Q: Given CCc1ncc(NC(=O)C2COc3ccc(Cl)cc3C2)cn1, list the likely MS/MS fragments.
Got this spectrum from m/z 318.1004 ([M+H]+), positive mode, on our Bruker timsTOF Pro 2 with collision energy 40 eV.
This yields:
'124.088' '100' (C6H10N3+); '178.098' '91' (C9H12N3O+); '150.067' '33' (C7H8N3O+); '125.071' '14'; '318.101' '12' (C16H17ClN3O2+); '136.088' '10' (C7H10N3+); '97.077' '8'; '139.031' '7' (C8H8Cl+); '167.026' '5' (C9H8ClO+); '123.056' '5'; '109.064' '5'; '107.061' '4' (C6H7N2+); '103.055' '4' (C8H7+); '132.057' '3'; '95.061' '3' (C5H7N2+); '82.053' '2'
